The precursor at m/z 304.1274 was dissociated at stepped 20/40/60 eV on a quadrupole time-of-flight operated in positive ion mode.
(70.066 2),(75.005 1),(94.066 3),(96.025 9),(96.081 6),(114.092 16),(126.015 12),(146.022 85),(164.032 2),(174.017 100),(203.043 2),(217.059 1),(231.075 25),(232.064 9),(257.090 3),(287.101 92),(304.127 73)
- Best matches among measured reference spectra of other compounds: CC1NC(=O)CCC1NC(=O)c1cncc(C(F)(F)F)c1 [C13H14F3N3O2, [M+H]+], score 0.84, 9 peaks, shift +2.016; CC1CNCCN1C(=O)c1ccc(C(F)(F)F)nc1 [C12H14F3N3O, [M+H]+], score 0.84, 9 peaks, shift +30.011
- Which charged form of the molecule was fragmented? [M+H]+
- Formula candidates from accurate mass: C13H16F3N3O2 (+2.2 ppm), C9H18N7O3P (-2.5 ppm), C11H13N9O2 (+3.0 ppm), C10H18ClN7O2 (-3.1 ppm), C7H19ClFN7O3 (-6.8 ppm); 32 CHNOPSFCl formulas within 10 ppm
- What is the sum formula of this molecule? C13H16F3N3O2
- Detected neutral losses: H3N (ammonia) to 287.101
- Suggested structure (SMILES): c1(C(=O)N2CCCOC(CN)C2)ccc(C(F)(F)F)nc1
